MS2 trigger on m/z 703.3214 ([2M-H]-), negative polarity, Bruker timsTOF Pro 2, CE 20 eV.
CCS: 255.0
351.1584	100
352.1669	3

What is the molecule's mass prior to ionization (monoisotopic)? 352.1648
Formula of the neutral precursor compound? C18H20N6O2
